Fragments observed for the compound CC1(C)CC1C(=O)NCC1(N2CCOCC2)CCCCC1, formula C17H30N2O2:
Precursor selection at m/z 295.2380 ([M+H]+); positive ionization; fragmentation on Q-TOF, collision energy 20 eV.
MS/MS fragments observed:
strong (>30%): 208.170 295.238
medium (5-30%): 88.076 97.065 112.113
